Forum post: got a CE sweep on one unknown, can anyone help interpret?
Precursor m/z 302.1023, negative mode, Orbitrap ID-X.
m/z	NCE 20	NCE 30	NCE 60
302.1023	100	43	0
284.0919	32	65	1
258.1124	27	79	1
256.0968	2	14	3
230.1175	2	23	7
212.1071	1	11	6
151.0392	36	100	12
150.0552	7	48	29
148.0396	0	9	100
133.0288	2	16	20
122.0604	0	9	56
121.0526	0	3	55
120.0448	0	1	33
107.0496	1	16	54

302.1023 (C16H16NO5-) is most intense at low collision energy but is overtaken by 148.0396 (C8H6NO2-) at high collision energy.
In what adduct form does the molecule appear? [M-H]-. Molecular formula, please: C16H17NO5. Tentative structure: Cc1cc2c(cc1NC(=O)C1CC=CCC1C(=O)O)OCO2. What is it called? 6-[(6-methyl-1,3-benzodioxol-5-yl)carbamoyl]cyclohex-3-ene-1-carboxylic acid.
